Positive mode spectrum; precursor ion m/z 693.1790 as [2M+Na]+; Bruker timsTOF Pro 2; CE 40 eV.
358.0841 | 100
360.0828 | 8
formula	C15H17N3O4S
